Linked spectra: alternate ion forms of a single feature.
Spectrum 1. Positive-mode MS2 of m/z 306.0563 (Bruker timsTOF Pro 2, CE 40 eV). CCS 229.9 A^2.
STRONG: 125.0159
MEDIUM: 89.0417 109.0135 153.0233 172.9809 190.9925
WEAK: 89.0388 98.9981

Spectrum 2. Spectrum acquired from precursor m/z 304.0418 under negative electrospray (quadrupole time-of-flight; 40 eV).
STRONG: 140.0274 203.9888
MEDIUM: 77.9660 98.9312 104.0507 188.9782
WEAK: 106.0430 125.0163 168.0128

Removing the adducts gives 305.0490 from 306.0563 as [M+H]+; 305.0491 from 304.0418 as [M-H]-.
1. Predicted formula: C12H16ClNO4S
2. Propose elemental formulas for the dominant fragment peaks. from the [M+H]+ precursor, 190.9925 C7H8ClO2S+, 172.9809 C7H6ClOS+, 125.0159 C7H6Cl+, 89.0388 C7H5+
3. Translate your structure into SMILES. Cc1ccc(Cl)c(S(=O)(=O)NC(C(=O)O)C(C)C)c1
